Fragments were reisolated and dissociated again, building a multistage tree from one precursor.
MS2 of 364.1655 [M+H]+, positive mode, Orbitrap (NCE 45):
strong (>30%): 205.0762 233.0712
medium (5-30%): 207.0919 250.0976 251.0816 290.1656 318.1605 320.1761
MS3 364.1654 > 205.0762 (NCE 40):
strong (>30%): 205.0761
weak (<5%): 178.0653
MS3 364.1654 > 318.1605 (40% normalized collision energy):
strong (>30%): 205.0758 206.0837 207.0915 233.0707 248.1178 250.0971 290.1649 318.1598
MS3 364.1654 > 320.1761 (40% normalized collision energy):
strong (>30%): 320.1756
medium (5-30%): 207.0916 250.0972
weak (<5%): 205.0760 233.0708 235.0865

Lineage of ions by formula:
C21H22N3O3+ -(C7H13NO3)-> C14H9N2+
C21H22N3O3+ -(CH2O2)-> C20H20N3O+
C21H22N3O3+ -(CO2)-> C20H22N3O+
FORMULA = C21H21N3O3
CLASS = Organic acids and derivatives > Carboxylic acids and derivatives > Amino acids, peptides, and analogues
SMILES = CC(C)CC(NC(=O)c1cc(-c2ccccn2)nc2ccccc12)C(=O)O
